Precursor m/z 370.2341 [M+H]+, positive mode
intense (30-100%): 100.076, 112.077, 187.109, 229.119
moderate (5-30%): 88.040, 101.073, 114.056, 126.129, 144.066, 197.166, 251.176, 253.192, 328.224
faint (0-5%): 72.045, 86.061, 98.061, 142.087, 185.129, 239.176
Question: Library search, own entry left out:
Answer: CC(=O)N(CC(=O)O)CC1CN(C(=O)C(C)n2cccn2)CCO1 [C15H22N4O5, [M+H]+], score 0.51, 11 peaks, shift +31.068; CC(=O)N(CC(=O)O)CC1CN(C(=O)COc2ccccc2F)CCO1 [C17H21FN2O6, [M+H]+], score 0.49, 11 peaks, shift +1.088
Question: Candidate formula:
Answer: C18H31N3O5
Question: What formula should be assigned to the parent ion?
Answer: C18H32N3O5+
Question: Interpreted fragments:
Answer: 229.119 C10H17N2O4+; 187.109 C8H15N2O3+; 100.076 C5H10NO+
Question: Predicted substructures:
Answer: carboxylic acid; amide; tertiary amine; morpholine
Question: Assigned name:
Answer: 2-{N-[(4-{[(4-methylcyclohexyl)carbamoyl]methyl}morpholin-2-yl)methyl]acetamido}acetic acid
Question: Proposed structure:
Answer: CC(=O)N(CC(=O)O)CC1CN(CC(=O)NC2CCC(C)CC2)CCO1
Question: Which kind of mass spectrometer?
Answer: Bruker timsTOF Pro 2
Question: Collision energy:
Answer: 40 eV
Question: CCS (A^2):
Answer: 194.8
